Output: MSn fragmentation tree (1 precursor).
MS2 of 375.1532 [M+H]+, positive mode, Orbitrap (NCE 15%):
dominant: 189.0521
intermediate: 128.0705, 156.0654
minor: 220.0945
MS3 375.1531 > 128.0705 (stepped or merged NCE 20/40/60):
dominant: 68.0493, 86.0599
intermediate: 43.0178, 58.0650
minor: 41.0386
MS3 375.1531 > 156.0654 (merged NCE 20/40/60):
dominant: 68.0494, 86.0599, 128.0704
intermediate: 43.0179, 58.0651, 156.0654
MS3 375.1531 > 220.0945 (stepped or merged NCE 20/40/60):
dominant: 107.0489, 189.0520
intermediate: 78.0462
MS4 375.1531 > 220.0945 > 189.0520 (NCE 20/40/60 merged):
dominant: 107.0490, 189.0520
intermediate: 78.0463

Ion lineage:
C17H22F3N2O4+ -(C11H12F3NO2)-> C6H10NO2+
C17H22F3N2O4+ -(C10H12F3NO)-> C7H10NO3+
C17H22F3N2O4+ -(C7H9NO3)-> C10H13F3NO+ -(CH5N)-> C9H8F3O+
Formula: C17H21F3N2O4
Smiles: CC(=O)N1CC(O)CC1C(=O)N(C)Cc1ccc(OCC(F)(F)F)cc1
